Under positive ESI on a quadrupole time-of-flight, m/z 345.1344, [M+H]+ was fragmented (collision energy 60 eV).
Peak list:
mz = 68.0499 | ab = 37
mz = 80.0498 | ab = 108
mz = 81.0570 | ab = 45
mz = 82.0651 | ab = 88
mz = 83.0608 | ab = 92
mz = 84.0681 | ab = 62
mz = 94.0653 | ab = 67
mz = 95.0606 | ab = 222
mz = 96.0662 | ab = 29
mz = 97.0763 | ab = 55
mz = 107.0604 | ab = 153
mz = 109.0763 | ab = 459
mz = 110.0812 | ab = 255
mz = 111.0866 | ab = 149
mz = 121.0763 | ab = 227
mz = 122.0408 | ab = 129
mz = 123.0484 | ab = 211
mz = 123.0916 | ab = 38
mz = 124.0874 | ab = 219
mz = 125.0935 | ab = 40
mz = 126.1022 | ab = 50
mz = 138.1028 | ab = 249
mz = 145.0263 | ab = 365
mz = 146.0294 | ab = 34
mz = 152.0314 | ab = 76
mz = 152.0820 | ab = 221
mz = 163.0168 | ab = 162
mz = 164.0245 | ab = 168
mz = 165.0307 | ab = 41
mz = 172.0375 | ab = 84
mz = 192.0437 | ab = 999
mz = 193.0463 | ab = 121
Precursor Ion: C15H17F4N4O+
Formula: C15H16F4N4O
Smiles: n1c(C)c(NC(=O)CNc2ccc(F)c(C(F)(F)F)c2)c(C)n1C
